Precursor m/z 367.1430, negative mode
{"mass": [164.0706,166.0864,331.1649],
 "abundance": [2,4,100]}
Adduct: [M+Cl]-
Formula: C18H24N2O4
Groups: ester, amide, methoxy, benzene ring
Smiles: COC(=O)c1ccc(NC(=O)CNC(=O)C2CCCCC2)c(C)c1
Instrument: Orbitrap ID-X
Collision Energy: 20% (normalized)
